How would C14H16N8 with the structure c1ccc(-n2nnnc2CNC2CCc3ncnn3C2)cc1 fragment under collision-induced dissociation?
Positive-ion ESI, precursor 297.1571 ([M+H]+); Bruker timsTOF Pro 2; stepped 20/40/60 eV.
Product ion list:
masses = { 151.099,122.072,131.061,77.038,119.060,120.056,297.157,96.055 };
heights = { 100,66,21,10,9,9,8,8 };
CCS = 168.5
